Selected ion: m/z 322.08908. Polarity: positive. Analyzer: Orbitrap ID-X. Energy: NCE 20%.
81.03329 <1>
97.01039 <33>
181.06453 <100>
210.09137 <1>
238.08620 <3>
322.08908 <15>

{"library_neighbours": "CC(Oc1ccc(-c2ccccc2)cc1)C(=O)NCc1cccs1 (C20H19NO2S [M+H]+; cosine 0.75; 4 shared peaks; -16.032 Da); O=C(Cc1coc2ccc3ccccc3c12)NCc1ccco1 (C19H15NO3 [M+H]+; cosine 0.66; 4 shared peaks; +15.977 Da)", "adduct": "[M+H]+", "candidate_formulas": "C10H19Cl2F2N3O2 (-1.4 ppm), C19H15NO2S (-1.7 ppm), C17H9F2N5 (-2.5 ppm), C11H17ClFN5OS (-2.6 ppm), C13H21Cl2N3S (-4.7 ppm); 31 CHNOPSFCl formulas within 5 ppm", "formula": "C19H15NO2S", "rdbe": "13", "smiles": "O=C(NCc1ccsc1)C1c2ccccc2Oc2ccccc21"}
